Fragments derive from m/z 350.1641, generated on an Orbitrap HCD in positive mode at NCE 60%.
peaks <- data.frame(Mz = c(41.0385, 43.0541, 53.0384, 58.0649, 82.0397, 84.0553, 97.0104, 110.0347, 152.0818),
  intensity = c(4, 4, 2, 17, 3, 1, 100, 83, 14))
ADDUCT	[M+H]+
FORMULA	C16H23N5O2S
FRAGMENTS	152.0818 C7H10N3O+, 110.0347 C4H4N3O+, 97.0104 C5H5S+, 82.0397 C3H4N3+, 58.0649 C3H8N+, 43.0541 C3H7+, 41.0385 C3H5+
SMILES	CCCn1nccc1NC(=O)NC(CC)C(=O)NCc1cccs1
